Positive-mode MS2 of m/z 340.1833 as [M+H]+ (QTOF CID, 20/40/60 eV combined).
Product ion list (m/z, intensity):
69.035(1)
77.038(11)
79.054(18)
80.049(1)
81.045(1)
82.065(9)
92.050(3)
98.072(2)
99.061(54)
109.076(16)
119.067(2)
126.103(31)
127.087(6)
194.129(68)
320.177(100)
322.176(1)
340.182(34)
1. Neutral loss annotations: FH (hydrogen fluoride) to 320.177
2. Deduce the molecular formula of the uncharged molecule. C17H23F2N3O2
3. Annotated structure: O=C(C1CCCC(F)(F)C1)N1CCC(c2noc(C3CC3)n2)CC1
